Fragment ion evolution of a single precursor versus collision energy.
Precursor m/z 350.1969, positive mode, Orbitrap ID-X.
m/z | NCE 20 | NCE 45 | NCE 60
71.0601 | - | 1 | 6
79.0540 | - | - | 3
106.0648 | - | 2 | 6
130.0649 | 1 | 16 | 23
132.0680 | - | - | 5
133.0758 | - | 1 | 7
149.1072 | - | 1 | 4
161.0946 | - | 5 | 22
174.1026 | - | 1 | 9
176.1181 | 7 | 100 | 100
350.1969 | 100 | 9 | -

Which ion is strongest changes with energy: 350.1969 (C20H24N5O+) at the low end, 176.1181 (C10H14N3+) at the high end.
Ion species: [M+H]+
Elemental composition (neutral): C20H23N5O
Q: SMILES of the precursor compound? CN(C)c1ncc2c(n1)CCC(NC(=O)Cn1ccc3ccccc31)C2
